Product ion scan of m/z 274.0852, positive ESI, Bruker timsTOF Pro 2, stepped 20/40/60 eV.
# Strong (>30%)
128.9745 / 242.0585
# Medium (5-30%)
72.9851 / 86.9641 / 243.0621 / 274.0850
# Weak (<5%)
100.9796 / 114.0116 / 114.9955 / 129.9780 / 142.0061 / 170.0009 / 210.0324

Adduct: [M+H]+
Neutral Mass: 273.0768
Precursor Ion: C12H17ClNO4+
Fragments: 242.0585 C11H13ClNO3+; 128.9745 C5H2ClO2+; 72.9851 C3H2Cl+
Neutral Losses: CH4O (methanol) to 242.0585
Formula: C12H16ClNO4
Rdbe: 5
Groups: amide; methoxy; pyrrolidine; furan; aryl chloride
Smiles: COCC1CC(OC)CN1C(=O)c1ccoc1Cl
